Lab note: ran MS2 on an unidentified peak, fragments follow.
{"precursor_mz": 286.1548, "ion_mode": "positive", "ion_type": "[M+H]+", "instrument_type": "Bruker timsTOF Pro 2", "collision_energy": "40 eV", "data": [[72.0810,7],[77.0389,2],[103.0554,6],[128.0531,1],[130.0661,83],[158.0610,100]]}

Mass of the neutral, [M+H]+ basis: 286.1548 - 1.0073 = 285.1475 Da
Elemental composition C16H19N3O2 (-0.7 ppm, RDBE 9), picked from 22 formulas within 10 ppm.
Main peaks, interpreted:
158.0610 C10H8NO+, loss of C6H12N2O
130.0661 C9H8N+, loss of C7H12N2O2
72.0810 C4H10N+, loss of C12H10N2O2
Hence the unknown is Cn1ccc2c(C(=O)NCC(=O)N3CCCC3)cccc21, corresponding to C16H19N3O2.
